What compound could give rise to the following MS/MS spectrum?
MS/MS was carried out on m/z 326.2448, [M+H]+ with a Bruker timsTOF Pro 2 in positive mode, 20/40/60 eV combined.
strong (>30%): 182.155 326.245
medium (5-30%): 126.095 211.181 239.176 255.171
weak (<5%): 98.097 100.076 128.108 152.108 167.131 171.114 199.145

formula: C17H31N3O3
smiles: CC(C)(C)C(=O)N1CCN(CC(=O)N2CCOCC2)C(C)(C)C1
